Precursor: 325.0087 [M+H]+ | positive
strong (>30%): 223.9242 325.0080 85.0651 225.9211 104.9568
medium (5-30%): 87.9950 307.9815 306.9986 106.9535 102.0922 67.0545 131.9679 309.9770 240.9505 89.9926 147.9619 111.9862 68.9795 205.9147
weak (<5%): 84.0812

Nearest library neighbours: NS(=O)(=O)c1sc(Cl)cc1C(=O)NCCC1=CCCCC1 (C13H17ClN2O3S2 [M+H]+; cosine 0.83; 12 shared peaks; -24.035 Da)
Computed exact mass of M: 324.0005
Candidate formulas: C7H14ClFN2O5S2 (-0.8 ppm), C10H13ClN2O4S2 (+2.8 ppm), C7H9Cl2F3N4O3 (+3.2 ppm), C9H15Cl2FO5S (+4.0 ppm), C18H6ClFO3 (+7.6 ppm); 109 CHNOPSFCl formulas within 10 ppm
What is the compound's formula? C10H13ClN2O4S2
Which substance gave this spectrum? 5-chloro-N-[(oxolan-2-yl)methyl]-2-sulfamoylthiophene-3-carboxamide
Annotated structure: NS(=O)(=O)c1sc(Cl)cc1C(=O)NCC1CCCO1
Instrument: Bruker timsTOF Pro 2
Which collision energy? stepped 20/40/60 eV
CCS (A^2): 164.2
